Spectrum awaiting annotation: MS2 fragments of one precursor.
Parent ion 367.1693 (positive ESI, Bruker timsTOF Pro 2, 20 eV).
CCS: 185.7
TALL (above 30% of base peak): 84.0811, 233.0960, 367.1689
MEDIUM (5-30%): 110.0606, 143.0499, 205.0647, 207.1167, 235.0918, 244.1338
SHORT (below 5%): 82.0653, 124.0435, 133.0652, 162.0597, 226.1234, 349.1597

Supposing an [M+H]+ ion, M works out to 367.1693 - 1.0073 = 366.1620 Da.
Elemental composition C18H26N2O4S (+1.9 ppm, RDBE 7), picked from 77 formulas within 10 ppm.
Assigned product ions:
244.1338 C15H18NO2+, loss of C3H9NO2S
226.1234 C15H16NO+, loss of C3H11NO3S
162.0597 C6H12NO2S+, loss of C12H15NO2
143.0499 C10H7O+, loss of C8H20N2O3S
124.0435 C3H10NO2S+, loss of C15H17NO2
110.0606 C6H8NO+, loss of C12H19NO3S
84.0811 C5H10N+, loss of C13H17NO4S; tetrahydropyridinium (piperidine type)
Structural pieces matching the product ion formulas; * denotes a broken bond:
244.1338 *C1CCN(C(=O)C2(O)Cc3ccccc3C2)CC1
226.1234 *C1CCN(C(=O)C2(*)Cc3ccccc3C2)CC1
143.0499 *C(=O)C1(*)Cc2ccccc2C1
124.0435 *N(CC)S(C)(=O)=O
So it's CCN(C1CCN(C(=O)C2(O)Cc3ccccc3C2)CC1)S(C)(=O)=O, which fits C18H26N2O4S.
